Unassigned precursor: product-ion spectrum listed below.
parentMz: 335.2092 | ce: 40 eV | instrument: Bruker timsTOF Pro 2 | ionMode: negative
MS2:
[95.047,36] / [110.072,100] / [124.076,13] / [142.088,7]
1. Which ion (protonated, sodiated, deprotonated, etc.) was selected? [M-H]-
2. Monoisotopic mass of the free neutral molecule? 336.2161
3. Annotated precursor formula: C17H27N4O3-
4. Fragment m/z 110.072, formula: C5H8N3-
5. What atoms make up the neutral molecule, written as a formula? C17H28N4O3
6. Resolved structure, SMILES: Cc1cc(NC(=O)N2CC(C(=O)OC(C)(C)C)CCC2C)n(C)n1
